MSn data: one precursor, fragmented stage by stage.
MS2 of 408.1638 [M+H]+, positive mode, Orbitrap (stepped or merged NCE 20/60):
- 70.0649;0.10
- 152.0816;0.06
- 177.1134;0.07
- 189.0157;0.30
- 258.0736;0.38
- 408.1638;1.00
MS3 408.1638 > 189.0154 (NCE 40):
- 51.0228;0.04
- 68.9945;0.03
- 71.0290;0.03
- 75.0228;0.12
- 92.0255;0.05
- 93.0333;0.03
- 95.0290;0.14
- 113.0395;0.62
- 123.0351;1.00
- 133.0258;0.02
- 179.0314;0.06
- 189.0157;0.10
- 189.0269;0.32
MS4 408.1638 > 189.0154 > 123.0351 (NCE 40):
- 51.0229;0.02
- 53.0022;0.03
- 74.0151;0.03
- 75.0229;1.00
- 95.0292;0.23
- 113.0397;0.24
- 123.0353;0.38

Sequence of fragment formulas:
C19H21F3N5O2+ -(C11H17N5)-> C8H4F3O2+
Formula: C19H20F3N5O2
Name: 1-{3-METHYL-2H,3H-IMIDAZO[1,2-C]PYRIMIDIN-7-YL}-4-[3-(TRIFLUOROMETHOXY)BENZOYL]PIPERAZINE
Smiles: C1=NC(N2CCN(C(=O)c3cccc(OC(F)(F)F)c3)CC2)=CC2=NCC(C)N12
